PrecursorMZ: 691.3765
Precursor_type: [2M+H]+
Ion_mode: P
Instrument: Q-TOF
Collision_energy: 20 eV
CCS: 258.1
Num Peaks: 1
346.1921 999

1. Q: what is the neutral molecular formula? C22H23N3O
2. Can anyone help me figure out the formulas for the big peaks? 346.1921 C22H24N3O+
